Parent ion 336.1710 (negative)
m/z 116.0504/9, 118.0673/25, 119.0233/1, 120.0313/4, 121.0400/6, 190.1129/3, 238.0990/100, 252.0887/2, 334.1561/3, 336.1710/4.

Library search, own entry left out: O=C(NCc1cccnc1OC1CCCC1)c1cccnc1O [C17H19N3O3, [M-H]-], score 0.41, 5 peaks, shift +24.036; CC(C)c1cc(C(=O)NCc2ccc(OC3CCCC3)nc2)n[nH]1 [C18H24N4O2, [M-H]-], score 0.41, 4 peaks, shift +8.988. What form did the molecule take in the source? [M-H]-. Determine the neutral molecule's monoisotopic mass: 337.1790. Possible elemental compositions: C12H24F5N3O2 (-1.8 ppm), C20H23N3O2 (-2.2 ppm), C14H29Cl2N5 (-5.1 ppm); 28 CHNOPSFCl formulas within 10 ppm. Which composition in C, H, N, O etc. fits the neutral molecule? C20H23N3O2. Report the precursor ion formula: C20H22N3O2-. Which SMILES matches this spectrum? O=C(c1ccc(NC2CCCCC2O)nc1)N1CCc2ccccc21. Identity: 2-{[5-(2,3-dihydro-1H-indole-1-carbonyl)pyridin-2-yl]amino}cyclohexan-1-ol. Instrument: Bruker timsTOF Pro 2. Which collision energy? 40 eV. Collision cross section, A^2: 190.6.
